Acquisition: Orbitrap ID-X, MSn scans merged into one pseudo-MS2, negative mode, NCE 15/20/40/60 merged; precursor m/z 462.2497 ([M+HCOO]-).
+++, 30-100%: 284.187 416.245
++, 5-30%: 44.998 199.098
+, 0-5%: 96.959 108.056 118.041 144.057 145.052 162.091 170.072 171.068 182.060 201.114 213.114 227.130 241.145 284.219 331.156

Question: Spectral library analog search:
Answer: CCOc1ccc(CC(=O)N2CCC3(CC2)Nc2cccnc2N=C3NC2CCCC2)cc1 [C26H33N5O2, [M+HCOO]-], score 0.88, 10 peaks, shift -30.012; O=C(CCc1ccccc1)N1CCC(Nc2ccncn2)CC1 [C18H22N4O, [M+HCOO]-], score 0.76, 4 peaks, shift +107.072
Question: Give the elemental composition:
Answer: C25H31N5O
Question: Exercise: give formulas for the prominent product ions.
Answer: 416.245 C25H30N5O-, 284.187 C16H22N5-, 199.098 C11H11N4-
Question: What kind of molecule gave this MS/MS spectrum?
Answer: Organoheterocyclic compounds > Piperidines
Question: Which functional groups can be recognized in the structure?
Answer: amide, benzene ring, pyridine, piperidine
Question: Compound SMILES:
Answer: O=C(CCc1ccccc1)N1CCCC2(C1)Nc1cccnc1N=C2NC1CCCC1
